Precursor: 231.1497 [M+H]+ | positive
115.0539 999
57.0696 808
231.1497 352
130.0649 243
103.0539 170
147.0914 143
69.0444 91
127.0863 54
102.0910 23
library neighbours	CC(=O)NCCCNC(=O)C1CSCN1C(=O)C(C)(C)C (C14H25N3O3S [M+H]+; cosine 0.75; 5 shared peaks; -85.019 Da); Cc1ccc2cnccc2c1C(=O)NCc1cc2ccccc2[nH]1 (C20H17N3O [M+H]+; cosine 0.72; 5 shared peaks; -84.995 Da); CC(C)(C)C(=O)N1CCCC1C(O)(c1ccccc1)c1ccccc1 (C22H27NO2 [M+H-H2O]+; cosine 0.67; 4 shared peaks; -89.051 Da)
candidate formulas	C14H18N2O (+2.2 ppm), C11H19FN2O2 (-2.7 ppm), C12H23O2P (-5.0 ppm)
formula	C14H18N2O
smiles	c1ccc(C2CC=NN2C(=O)C(C)(C)C)cc1
instrument	Orbitrap ID-X
collision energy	NCE 30%
